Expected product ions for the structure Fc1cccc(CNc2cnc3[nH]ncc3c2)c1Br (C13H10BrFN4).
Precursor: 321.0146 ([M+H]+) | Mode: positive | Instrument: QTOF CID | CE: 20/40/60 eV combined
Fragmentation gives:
(321.0151,1.00) <C13H11BrFN4+>
(241.0892,0.13) <C13H10FN4+>
(186.9562,0.29) <C7H5BrF+>
(134.0595,0.43) <C6H6N4+>
(108.0396,0.09)
(107.0487,0.24)
(107.0299,0.03) <C7H4F+>
(80.0380,0.04)
